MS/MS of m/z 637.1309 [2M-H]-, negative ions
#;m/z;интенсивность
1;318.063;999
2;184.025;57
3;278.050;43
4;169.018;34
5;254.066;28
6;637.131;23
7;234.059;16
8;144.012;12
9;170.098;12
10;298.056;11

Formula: C13H15F2NO4S
Rdbe: 6
Groups: carboxylic acid; sulfonamide; benzene ring
Smiles: O=S(=O)(CC1CC(F)(F)C1)NCc1cccc(C(=O)O)c1
Instrument: Bruker timsTOF Pro 2
Collision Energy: stepped 20/40/60 eV
Ccs: 227.5
